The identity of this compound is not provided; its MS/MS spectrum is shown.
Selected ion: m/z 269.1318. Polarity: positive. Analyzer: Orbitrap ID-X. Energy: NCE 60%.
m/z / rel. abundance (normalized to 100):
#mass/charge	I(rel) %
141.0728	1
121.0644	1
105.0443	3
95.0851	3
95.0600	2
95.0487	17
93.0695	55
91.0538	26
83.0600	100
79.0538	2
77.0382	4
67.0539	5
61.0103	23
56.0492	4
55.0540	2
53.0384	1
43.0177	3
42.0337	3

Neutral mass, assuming [M+H]+: 269.1318 - 1.0073 = 268.1245 Da.
Candidates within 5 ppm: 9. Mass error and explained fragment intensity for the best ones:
C13H20N2O2S -0.1 ppm, 100%
C11H14F2N6 -1.0 ppm, 82%
C8H21ClN6S +3.1 ppm, 56%
C10H18F2N2O4 +4.0 ppm, 48%
C10H21FN2O3S -4.4 ppm, 57%
The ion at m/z 61.0103 discriminates the candidates: C13H20N2O2S gives C2H5S+, while C11H14F2N6 offers no subformula.
Formula C13H20N2O2S matches the most product ion signal (-0.1 ppm, 5 rings plus double bonds).
Major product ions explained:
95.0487 C6H7O+, loss of C7H14N2OS
93.0695 C7H9+, loss of C6H12N2O2S
91.0538 C7H7+, loss of C6H14N2O2S
83.0600 C4H7N2+, loss of C9H14O2S
77.0382 C6H5+, loss of C7H16N2O2S
67.0539 C5H7+, loss of C8H14N2O2S
61.0103 C2H5S+, loss of C11H16N2O2
The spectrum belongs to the C13H20N2O2S compound CSCC1CCC(C(=O)O)(n2cc(C)cn2)CC1.
